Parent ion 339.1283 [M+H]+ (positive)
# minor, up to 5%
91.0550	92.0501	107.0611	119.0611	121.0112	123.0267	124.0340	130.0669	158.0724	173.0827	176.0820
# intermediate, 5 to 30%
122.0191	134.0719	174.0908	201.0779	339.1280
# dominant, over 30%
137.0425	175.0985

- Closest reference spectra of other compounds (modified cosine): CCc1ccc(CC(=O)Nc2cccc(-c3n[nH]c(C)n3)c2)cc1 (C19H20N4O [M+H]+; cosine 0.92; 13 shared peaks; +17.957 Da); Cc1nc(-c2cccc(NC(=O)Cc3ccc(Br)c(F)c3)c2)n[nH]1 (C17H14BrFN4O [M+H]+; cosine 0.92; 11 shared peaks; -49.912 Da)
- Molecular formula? C18H18N4OS
- Fragment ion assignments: 201.0779 C10H9N4O+; 175.0985 C9H11N4+; 137.0425 C8H9S+; 122.0191 C7H6S+
- Annotated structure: CSc1ccc(CC(=O)Nc2cccc(-c3n[nH]c(C)n3)c2)cc1
- State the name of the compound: N-[3-(5-methyl-1H-1,2,4-triazol-3-yl)phenyl]-2-[4-(methylsulfanyl)phenyl]acetamide
- Instrument: Bruker timsTOF Pro 2
- Which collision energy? 40 eV
- Collision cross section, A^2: 193.3
